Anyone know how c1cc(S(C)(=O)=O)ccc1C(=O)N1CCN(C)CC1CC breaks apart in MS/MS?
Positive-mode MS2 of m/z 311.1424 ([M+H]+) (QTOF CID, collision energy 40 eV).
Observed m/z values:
m/z 92.026  2, 93.034  9, 98.083  8, 120.020  3, 121.029  100, 127.121  3, 155.016  2, 161.084  5, 183.012  79, 226.051  4, 226.056  10, 240.070  2.
